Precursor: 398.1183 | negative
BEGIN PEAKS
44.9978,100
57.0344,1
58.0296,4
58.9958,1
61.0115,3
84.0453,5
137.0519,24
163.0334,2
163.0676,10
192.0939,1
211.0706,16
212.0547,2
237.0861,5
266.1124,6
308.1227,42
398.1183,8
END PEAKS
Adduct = [M+HCOO]-
Candidate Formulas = C16H20FN3O3S (-2.4 ppm), C16H23ClF3NS (+2.6 ppm), C8H22ClF2N7O2S (-3.2 ppm); 41 CHNOPSFCl formulas within 5 ppm
Formula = C16H20FN3O3S
Precursor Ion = C17H21FN3O5S-
Class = Thiazinanes / Thiomorpholines
Groups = amide; aniline nitrogen; carbamate; thioether; benzene ring; aryl fluoride
Smiles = c1(F)cc(N2CC(CNC(C)=O)OC2=O)ccc1N1CCSCC1
Name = Sutezolid
Instrument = Orbitrap ID-X, MSn scans merged into one pseudo-MS2
Collision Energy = stepped or merged NCE 15/20/40/60
